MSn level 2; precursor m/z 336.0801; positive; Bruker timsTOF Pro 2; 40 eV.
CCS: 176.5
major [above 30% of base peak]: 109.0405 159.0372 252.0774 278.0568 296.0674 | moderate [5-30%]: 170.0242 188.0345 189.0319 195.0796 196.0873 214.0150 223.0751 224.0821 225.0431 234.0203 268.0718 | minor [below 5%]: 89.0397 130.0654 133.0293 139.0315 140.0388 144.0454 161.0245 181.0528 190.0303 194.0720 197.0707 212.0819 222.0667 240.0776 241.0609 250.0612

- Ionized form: [M+H]+
- Candidate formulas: C15H11F2N3O4 (+3.2 ppm), C20H14ClNO2 (+4.5 ppm), C11H15F5NO3P (+5.5 ppm); 89 CHNOPSFCl formulas within 10 ppm
- Molecular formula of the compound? C15H11F2N3O4
- Title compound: 5-[5-(difluoromethyl)-1-methyl-1H-pyrazole-4-amido]-1-benzofuran-2-carboxylic acid
- Which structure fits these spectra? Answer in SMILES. Cn1ncc(C(=O)Nc2ccc3oc(C(=O)O)cc3c2)c1C(F)F
